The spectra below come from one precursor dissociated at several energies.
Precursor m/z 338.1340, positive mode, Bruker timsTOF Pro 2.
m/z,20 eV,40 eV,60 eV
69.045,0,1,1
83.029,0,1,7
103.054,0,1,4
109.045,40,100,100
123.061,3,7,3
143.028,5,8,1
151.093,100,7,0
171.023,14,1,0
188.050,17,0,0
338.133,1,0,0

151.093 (C10H12F+) dominates at low energy and 109.045 (C7H6F+) at high energy.
So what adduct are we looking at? [M+H]+. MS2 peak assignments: 151.093 C10H12F+, 109.045 C7H6F+. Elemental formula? C16H20FN3O2S. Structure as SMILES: Cc1noc(CSCC(=O)NC(c2ccc(F)cc2)C(C)C)n1. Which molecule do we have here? N-[1-(4-fluorophenyl)-2-methylpropyl]-2-{[(3-methyl-1,2,4-oxadiazol-5-yl)methyl]sulfanyl}acetamide.
